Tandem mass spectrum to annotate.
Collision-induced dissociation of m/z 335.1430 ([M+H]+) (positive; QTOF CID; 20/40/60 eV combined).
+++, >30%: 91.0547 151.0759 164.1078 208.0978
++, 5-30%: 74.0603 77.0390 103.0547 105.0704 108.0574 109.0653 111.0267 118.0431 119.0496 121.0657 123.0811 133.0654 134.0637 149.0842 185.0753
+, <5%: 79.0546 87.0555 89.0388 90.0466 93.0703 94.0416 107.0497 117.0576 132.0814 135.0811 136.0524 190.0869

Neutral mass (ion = [M+H]+): 335.1430 - 1.0073 = 334.1357 Da.
63 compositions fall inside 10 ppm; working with C17H22N2O3S (+1.8 ppm; RDBE 8).
Fragment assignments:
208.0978 C11H14NO3+, loss of C6H9NS
164.1078 C10H14NO+, loss of C7H9NO2S
151.0759 C9H11O2+, loss of C8H12N2OS
133.0654 C9H9O+, loss of C8H14N2O2S
121.0657 C8H9O+, loss of C9H14N2O2S
119.0496 C8H7O+, loss of C9H16N2O2S
111.0267 C6H7S+, loss of C11H16N2O3
109.0653 C7H9O+, loss of C10H14N2O2S
91.0547 C7H7+, loss of C10H16N2O3S; benzyl/tropylium
Final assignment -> 1-[2-hydroxy-1-(4-methoxyphenyl)ethyl]-1-methyl-3-[(5-methylthiophen-2-yl)methyl]urea, C17H22N2O3S, COc1ccc(C(CO)N(C)C(=O)NCc2ccc(C)s2)cc1
